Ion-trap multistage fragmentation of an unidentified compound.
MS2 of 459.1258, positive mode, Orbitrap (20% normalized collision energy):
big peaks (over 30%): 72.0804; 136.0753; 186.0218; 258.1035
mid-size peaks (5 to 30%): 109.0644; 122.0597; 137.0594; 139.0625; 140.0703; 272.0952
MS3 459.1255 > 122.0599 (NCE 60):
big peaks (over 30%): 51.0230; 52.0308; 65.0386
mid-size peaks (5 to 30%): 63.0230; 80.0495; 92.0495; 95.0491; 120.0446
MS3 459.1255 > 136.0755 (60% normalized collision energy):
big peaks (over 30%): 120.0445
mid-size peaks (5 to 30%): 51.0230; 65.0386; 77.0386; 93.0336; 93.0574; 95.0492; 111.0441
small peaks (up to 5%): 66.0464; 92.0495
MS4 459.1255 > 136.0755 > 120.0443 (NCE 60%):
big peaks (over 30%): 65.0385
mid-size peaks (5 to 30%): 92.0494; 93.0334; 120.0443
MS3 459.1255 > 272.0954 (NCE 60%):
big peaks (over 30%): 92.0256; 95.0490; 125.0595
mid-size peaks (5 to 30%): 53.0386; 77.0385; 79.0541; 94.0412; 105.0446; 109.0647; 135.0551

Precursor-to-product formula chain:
C19H27N2O7S2+ -(C12H19NO6S2)-> C7H8NO+
Precursor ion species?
[M+H]+
Formula:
C19H26N2O7S2
Elucidated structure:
CCN(CC)S(=O)(=O)c1ccc(OC)c(NS(=O)(=O)c2cc(OC)ccc2OC)c1
